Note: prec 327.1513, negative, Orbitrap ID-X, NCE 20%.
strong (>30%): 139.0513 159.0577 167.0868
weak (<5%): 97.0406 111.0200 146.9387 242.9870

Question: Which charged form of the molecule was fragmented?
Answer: [M-H]-
Question: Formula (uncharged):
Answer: C19H21FN2O2
Question: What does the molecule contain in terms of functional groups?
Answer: amide, benzene ring
Question: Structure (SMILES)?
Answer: c1cccc(C(C(=O)NC(C)C(=O)NCCF)c2ccccc2)c1
